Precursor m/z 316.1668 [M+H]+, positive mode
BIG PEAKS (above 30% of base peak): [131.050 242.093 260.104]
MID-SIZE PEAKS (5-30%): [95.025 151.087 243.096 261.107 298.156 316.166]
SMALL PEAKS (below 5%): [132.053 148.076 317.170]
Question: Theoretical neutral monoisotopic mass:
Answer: 315.1583
Question: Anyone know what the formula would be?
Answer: C17H21N3O3
Question: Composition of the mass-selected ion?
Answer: C17H22N3O3+
Question: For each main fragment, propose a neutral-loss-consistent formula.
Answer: 260.104 C13H14N3O3+, 242.093 C13H12N3O2+, 131.050 C9H7O+
Question: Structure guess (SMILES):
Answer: CC(C)(C)n1cc(C(=O)NCCc2ccc(C(=O)O)cc2)cn1
Question: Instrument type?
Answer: Bruker timsTOF Pro 2
Question: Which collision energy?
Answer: 20 eV
Question: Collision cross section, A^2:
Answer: 180.5
